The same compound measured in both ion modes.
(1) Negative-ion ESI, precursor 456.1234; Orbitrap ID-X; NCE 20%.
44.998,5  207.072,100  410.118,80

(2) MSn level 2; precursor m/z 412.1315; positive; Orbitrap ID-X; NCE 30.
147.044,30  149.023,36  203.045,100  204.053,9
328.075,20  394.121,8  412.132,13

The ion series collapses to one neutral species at 411.1252 from 456.1234 as [M+HCOO]-; 411.1242 from 412.1315 as [M+H]+.
{"formula": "C21H21N3O4S", "fragments": "from the [M+H]+ precursor, 394.121 C21H20N3O3S+, 328.075 C16H14N3O3S+, 204.053 C10H8N2O3+, 203.045 C10H7N2O3+", "smiles": "CCCCC(=O)Nc1ccc(SCc2nnc(-c3ccc4c(c3)OCO4)o2)cc1", "name": "N-[4-({[5-(2H-1,3-BENZODIOXOL-5-YL)-1,3,4-OXADIAZOL-2-YL]METHYL}SULFANYL)PHENYL]PENTANAMIDE"}
